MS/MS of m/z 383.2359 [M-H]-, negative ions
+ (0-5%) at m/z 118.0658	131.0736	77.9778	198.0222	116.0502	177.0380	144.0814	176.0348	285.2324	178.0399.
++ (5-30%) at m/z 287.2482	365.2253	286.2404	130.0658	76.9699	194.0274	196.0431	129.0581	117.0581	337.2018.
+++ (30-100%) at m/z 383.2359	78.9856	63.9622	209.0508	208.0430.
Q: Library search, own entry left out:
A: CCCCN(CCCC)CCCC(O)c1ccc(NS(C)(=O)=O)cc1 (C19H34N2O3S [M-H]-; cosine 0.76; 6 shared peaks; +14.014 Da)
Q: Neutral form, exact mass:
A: 384.2447
Q: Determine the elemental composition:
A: C20H36N2O3S
Q: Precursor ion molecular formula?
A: C20H35N2O3S-
Q: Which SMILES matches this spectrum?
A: CCCCCCCN(CC)CCCC(O)c1ccc(NS(C)(=O)=O)cc1
Q: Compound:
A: Ibutilide
Q: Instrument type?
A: Orbitrap ID-X, MSn scans merged into one pseudo-MS2
Q: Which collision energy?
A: NCE 20/40/45/60 merged
